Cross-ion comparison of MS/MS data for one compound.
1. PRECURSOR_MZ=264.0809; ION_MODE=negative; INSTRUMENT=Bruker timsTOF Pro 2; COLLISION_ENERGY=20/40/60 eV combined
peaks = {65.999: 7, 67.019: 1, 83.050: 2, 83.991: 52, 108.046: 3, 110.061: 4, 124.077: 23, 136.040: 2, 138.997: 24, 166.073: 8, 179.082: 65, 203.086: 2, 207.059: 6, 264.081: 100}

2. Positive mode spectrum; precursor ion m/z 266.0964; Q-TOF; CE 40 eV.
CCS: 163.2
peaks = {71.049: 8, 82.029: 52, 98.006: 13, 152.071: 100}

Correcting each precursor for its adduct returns 265.0882 from 264.0809 as [M-H]-, 265.0891 from 266.0964 as [M+H]+.
Molecular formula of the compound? C12H15N3O2S. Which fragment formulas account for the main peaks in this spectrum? from the [M+H]+ precursor, 152.071 C8H10NO2+; 98.006 C4H4NS+; 82.029 C4H4NO+. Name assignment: 3-methyl-5-(propan-2-yl)-N-[(1,3-thiazol-2-yl)methyl]-1,2-oxazole-4-carboxamide. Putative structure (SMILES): Cc1noc(C(C)C)c1C(=O)NCc1nccs1.
